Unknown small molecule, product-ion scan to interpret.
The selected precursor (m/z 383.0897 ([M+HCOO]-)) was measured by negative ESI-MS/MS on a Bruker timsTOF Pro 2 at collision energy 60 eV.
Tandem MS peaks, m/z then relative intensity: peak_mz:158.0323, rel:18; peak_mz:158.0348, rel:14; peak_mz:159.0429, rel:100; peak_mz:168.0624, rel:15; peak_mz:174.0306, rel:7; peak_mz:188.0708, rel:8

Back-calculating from [M+HCOO]-, 383.0897 - 44.9982 yields a neutral mass of 338.0915 Da.
Against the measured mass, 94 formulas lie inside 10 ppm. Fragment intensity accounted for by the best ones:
C11H11F5N6O +0.1 ppm, 100%
C13H17F3N2O3S +0.9 ppm, 100%
C14H10F4N6 +3.5 ppm, 100%
C18H14N2O5 +3.6 ppm, 100%
No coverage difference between C13H17F3N2O3S and C14H10F4N6 was observed; formula = C13H17F3N2O3S (+0.9 ppm, RDBE 5).
Interpreting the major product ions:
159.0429 C8H6F3-, loss of C6H12N2O5S
158.0348 C8H5F3-, loss of C6H13N2O5S
Structural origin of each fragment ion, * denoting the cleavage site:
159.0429 *c1ccc(C)c(C(F)(F)F)c1
158.0348 *c1ccc(C)c(C(F)(F)F)c1
In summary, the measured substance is CCN(CC(=O)NC)S(=O)(=O)c1ccc(C)c(C(F)(F)F)c1, of composition C13H17F3N2O3S.
